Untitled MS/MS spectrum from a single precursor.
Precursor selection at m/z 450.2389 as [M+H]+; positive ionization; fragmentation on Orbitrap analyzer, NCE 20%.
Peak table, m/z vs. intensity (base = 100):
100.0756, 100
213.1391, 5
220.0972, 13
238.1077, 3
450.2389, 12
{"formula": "C26H31N3O4", "smiles": "C1CC(N2C(=O)CCc3ccccc32)CCN1C(=O)c1ccc(OCCCNC(C)=O)cc1"}
